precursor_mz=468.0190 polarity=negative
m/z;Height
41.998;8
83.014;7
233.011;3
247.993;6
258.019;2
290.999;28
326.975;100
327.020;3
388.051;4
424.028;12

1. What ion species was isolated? [M-H]-
2. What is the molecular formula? C19H17Cl2N3O5S
3. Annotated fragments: 424.028 C18H16Cl2N3O3S-, 83.014 C4H3O2-, 41.998 CNO-
4. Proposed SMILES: Cc1onc(-c2c(Cl)cccc2Cl)c1C(=O)NC1C(=O)N2C1SC(C)(C)C2C(=O)O
5. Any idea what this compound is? dicloxacillin
6. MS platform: Orbitrap ID-X, MSn scans merged into one pseudo-MS2
7. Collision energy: NCE 15/20/40/60 merged
